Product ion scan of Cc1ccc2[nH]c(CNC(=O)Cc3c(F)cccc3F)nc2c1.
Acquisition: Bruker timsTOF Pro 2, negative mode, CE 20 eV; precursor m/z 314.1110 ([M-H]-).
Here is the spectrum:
high (>30%):
150.0361 [C8H5FNO-], 160.0880 [C9H10N3-], 294.1048 [C17H13FN3O-]
mid (5-30%):
162.0365 [C9H5FNO-], 186.0672 [C10H8N3O-]
low (<5%):
314.1103 [C17H14F2N3O-], 127.0357 [C7H5F2-]
